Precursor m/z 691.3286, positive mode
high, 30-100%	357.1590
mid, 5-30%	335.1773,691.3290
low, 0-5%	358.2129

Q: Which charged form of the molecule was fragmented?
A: [2M+Na]+
Q: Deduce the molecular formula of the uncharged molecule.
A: C18H23FN2O3
Q: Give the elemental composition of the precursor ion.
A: C36H46F2N4NaO6+
Q: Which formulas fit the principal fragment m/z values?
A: 357.1590 C18H23FN2NaO3+
Q: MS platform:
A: Bruker timsTOF Pro 2
Q: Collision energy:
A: 20 eV
Q: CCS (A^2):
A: 268.7
